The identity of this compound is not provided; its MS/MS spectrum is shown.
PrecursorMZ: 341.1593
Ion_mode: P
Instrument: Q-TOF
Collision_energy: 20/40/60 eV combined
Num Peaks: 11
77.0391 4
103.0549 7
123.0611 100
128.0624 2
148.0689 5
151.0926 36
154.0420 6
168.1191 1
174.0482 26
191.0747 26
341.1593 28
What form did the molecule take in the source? [M+H]+
Formula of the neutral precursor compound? C16H19F3N4O
Which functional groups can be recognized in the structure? urea; benzene ring; pyrazole; aryl fluoride
Report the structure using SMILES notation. Cc1cc(F)ccc1CC(C)NC(=O)Nc1ccn(CC(F)F)n1
